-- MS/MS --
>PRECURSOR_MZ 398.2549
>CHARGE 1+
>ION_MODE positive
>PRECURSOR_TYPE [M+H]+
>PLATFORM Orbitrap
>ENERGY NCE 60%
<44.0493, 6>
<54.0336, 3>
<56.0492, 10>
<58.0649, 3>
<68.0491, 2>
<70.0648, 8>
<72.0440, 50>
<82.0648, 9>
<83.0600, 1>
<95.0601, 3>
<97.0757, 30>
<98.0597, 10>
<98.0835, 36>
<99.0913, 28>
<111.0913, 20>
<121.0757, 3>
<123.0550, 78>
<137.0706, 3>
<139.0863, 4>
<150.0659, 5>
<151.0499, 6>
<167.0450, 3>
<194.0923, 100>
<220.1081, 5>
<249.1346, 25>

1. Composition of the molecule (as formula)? C22H31N5O2
2. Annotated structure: c1(N(CCCC)C(=O)Cn2nc(C(=O)N3CCN(C)CC3)cc2C)ccccc1
